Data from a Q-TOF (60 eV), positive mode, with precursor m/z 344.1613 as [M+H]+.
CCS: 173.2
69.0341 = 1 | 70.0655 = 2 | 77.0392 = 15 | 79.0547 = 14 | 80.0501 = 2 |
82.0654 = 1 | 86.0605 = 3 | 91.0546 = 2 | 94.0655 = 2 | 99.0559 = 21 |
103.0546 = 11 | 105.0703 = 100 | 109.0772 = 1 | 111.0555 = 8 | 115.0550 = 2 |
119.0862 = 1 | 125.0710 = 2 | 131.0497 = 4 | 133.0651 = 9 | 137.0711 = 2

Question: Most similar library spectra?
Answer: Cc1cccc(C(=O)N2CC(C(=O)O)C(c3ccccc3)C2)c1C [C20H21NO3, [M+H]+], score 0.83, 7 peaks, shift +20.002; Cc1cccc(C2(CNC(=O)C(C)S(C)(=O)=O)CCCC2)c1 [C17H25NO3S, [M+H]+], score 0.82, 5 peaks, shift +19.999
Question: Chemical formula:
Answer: C18H21N3O4
Question: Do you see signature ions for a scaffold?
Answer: 77.0392 = phenyl
Question: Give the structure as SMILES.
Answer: Cn1cc(OC2COCC2NC(=O)Cc2ccc3c(c2)COC3)cn1
